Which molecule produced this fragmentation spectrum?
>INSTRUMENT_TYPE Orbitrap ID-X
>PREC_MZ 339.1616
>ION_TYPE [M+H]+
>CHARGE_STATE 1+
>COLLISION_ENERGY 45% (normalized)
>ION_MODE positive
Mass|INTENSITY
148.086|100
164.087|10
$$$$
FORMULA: C19H19FN4O
SMILES: Cc1cc(C(=O)N2CCc3cc(F)cc(C)c3C2)c2c(C)[nH]nc2n1
